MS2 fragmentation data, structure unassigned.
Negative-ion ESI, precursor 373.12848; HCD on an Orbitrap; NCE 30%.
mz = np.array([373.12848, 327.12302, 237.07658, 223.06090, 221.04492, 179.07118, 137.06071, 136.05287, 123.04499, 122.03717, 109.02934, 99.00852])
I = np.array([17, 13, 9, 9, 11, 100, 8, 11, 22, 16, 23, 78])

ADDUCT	[M-H]-
NEUTRAL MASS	374.1366
FRAGMENTS	179.07118 C10H11O3-; 123.04499 C7H7O2-; 122.03717 C7H6O2-; 109.02934 C6H5O2-; 99.00852 C4H3O3-
FORMULA	C20H22O7
SMILES	COc1cc(CC2COC(=O)C2(O)Cc2ccc(O)c(OC)c2)ccc1O
REPORTED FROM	Wikstroemia indica, Trachelospermum axillare, among others
